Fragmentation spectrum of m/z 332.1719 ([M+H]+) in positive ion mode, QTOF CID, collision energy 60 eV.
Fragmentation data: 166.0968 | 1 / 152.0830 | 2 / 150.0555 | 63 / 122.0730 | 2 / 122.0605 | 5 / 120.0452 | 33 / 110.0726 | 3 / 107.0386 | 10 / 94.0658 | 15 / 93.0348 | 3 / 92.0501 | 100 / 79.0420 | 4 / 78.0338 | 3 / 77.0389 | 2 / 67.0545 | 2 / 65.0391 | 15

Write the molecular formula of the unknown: C16H21N5O3. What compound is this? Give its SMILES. COc1nc(C)ccc1C(=O)N(C)CC1OCCC1c1ncn[nH]1.
